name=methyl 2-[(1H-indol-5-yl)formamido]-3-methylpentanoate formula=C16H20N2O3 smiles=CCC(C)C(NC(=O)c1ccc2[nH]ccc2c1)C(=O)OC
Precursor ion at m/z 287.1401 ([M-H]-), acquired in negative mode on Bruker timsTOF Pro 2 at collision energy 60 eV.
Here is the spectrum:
strong (>30%): 115.043 [C8H5N-]
medium (5-30%): 116.051 [C8H6N-] 114.036 [C8H4N-]
weak (<5%): 211.053 [C12H7N2O2-] 183.055 169.042 [C10H5N2O-]
Ion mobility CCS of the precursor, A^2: 177.1
